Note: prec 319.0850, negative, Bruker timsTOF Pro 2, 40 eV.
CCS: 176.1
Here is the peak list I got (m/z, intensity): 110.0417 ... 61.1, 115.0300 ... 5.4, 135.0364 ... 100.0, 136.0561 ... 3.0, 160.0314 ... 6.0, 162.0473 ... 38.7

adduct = [M-H]-
neutral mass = 320.0921
precursor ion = C14H12FN4O4-
formula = C14H13FN4O4
smiles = O=C(O)C1COCCN1C(=O)c1cnn(-c2ccc(F)cc2)n1
